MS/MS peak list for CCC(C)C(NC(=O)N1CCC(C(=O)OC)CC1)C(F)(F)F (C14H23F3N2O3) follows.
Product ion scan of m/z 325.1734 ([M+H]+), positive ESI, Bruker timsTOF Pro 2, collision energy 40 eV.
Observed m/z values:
82.0658 5 C5H8N+
84.0817 57 C5H10N+
94.0661 13
95.0497 2 C6H7O+
98.0972 2 C6H12N+
99.0611 3 C6H8F+
110.0608 10
112.0765 100 C6H10NO+
127.0762 4 C7H11O2+
138.0556 4
142.0871 40 C7H12NO2+
144.1027 46 C7H14NO2+
170.0825 3 C8H12NO3+
CCS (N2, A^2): 168.9
